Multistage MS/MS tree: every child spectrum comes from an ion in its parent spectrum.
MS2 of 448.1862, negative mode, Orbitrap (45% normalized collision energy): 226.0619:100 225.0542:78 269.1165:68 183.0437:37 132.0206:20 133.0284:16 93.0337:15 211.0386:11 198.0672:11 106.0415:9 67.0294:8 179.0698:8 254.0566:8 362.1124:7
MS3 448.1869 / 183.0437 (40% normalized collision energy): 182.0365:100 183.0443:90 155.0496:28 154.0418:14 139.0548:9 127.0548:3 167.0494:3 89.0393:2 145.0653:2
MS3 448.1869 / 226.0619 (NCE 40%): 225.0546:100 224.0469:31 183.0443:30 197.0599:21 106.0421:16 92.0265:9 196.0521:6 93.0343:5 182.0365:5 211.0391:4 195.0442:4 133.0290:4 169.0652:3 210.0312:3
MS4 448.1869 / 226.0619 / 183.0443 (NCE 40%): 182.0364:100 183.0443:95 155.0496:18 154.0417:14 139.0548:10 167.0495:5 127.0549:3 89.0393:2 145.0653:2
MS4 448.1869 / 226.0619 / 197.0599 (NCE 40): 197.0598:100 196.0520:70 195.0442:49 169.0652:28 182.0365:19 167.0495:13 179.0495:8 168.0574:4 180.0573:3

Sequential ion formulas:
C25H26N3O5-, minus C15H21O4 gives C10H5N3O-
Adduct	[M-H]-
Formula	C25H27N3O5
Smiles	CCCOc1ccc(C(O)=C2C(=O)C(=O)N(CCCn3ccnc3)C2c2ccc(C)o2)cc1
